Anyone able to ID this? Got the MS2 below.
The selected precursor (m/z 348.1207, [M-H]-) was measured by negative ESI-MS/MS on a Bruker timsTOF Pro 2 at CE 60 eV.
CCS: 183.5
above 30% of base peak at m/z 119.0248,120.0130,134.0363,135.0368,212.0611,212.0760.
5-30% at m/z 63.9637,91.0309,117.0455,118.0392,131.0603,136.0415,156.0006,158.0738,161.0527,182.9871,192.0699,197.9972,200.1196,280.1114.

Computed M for [M-H]-: 348.1207 + 1.0073 = 349.1280
73 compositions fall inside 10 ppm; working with C14H21F2N3O3S (+2.3 ppm; RDBE 5).
Fragment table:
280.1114 C13H18N3O2S-, loss of CH2F2O
197.9972 C6H4N3O3S-, loss of C8H16F2
182.9871 C6H3N2O3S-, loss of C8H17F2N
131.0603 C8H7N2-, loss of C6H13F2NO3S
120.0130 C3H6NO2S-, loss of C11H14F2N2O
119.0248 C6H3N2O-, loss of C8H17F2NO2S
63.9637 O2S-, loss of C14H20F2N3O
Conclusion: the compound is c1nc(NC(=O)C(C)(C)C(F)F)ccc1S(=O)(=O)NC(C)(C)C, formula C14H21F2N3O3S.
